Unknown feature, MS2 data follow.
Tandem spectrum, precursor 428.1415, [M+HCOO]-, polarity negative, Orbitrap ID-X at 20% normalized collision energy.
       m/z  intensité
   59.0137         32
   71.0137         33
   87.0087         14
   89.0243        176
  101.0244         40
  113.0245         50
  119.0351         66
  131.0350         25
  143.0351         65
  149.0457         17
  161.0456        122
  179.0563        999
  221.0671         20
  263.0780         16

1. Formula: C14H25NO11
2. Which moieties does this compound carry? amide, alcohol, glycoside
3. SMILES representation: C1(CO)OC(O)C(NC(C)=O)C(O)C1OC1OC(CO)C(O)C(O)C1O
4. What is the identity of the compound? N-acetyllactosamine
